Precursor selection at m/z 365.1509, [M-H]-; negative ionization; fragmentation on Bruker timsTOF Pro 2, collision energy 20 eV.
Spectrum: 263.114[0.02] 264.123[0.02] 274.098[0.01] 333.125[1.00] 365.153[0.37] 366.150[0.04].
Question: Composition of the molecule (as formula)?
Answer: C21H22N2O4
Question: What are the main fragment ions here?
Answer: 333.125 C20H17N2O3-
Question: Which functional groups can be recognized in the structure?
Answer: ester, amide, methoxy, benzene ring
Question: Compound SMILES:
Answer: COC(=O)C(Cc1ccccc1)NC(=O)c1ccc2c(c1)CCN2C(C)=O
